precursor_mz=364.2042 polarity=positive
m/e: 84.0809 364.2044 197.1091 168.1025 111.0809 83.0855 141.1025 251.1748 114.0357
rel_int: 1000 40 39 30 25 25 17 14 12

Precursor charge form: [M+H]+
Q: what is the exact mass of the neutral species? 363.1958
Formula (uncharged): C19H26FN3O3
Product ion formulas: 197.1091 C10H14FN2O+; 168.1025 C9H14NO2+; 84.0809 C5H10N+
Fingerprint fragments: 84.0809 = tetrahydropyridinium (piperidine type)
Ring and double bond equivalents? 8
Which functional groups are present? amide, pyridine, piperidine, aryl fluoride
SMILES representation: O=C(CC1CCCC1)NCC(=O)N1CCCC(Oc2ncccc2F)C1
What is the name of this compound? 2-cyclopentyl-N-(2-{3-[(3-fluoropyridin-2-yl)oxy]piperidin-1-yl}-2-oxoethyl)acetamide
Instrument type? Bruker timsTOF Pro 2
Which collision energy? 20/40/60 eV combined
CCS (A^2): 181.7
